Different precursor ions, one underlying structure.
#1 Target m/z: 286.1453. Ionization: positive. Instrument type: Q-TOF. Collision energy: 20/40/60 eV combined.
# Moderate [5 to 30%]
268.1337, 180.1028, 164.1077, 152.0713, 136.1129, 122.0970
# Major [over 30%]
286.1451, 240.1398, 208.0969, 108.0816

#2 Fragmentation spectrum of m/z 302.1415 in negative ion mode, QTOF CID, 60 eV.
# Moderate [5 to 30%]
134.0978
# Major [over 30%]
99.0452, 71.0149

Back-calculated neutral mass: 303.1486 from 286.1453 as [M+H-H2O]+, 303.1488 from 302.1415 as [M-H]-.
Question: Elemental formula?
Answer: C14H22FNO5
Question: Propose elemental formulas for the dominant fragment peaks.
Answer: from the [M-H]- precursor, 134.0978 C9H12N-; 99.0452 C5H7O2-; 71.0149 C3H3O2-
Question: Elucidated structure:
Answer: O=C(OCCCF)N1CCCC(O)(C2(C(=O)O)CCC2)C1
